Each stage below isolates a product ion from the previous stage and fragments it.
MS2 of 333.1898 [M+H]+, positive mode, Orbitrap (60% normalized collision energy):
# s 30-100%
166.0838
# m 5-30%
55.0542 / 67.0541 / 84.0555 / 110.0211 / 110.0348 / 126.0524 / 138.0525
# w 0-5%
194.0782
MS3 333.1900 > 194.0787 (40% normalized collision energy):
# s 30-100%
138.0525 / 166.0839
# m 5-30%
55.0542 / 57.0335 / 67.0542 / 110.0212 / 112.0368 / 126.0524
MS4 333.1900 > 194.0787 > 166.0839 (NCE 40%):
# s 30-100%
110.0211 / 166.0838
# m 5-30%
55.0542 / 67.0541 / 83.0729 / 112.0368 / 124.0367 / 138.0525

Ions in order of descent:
C15H24F3N4O+ -(C7H13N3)-> C8H11F3NO+ -(CO)-> C7H11F3N+
Formula	C15H23F3N4O
Smiles	CC(C)(C)n1cc(NC(=O)C2CCCN(CC(F)(F)F)C2)cn1
